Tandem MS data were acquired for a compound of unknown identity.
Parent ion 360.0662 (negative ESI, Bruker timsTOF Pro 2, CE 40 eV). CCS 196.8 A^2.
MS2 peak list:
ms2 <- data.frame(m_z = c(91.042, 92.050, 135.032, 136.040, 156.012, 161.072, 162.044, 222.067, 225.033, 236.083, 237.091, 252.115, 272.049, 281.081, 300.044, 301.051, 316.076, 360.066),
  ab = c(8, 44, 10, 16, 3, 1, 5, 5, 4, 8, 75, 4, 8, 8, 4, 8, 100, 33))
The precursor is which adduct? [M-H]-
PRECURSOR_FORMULA: C16H14N3O5S-
Formula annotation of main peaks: 316.076 C15H14N3O3S-, 300.044 C14H10N3O3S-, 272.049 C13H10N3O2S-, 225.033 C9H9N2O3S-, 136.040 C7H6NO2-, 92.050 C6H6N-
Give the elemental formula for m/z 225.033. C9H9N2O3S-
Which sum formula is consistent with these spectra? C16H15N3O5S
Calculate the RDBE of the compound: 11
Connectivity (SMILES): Cn1c(=O)n(C)c2cc(S(=O)(=O)Nc3ccc(C(=O)O)cc3)ccc21
